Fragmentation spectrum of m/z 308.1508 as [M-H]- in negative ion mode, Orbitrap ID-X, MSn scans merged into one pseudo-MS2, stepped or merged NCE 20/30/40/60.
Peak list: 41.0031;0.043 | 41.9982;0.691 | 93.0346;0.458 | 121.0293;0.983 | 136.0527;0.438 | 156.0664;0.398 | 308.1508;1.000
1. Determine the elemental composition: C16H23NO5
2. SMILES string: COc1ccc(CC(=O)NCC2(O)CCOCC2)cc1OC
